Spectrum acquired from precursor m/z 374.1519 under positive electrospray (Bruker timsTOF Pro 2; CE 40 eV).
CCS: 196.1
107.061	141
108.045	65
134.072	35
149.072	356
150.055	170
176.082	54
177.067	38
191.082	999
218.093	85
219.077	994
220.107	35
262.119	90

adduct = [M+H]+
formula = C19H20FN3O4
fragments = 262.119 C13H16N3O3+; 220.107 C11H14N3O2+
rdbe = 11
smiles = CC(=O)Nc1cc(NC(C)=O)cc(C(=O)NCCOc2ccccc2F)c1
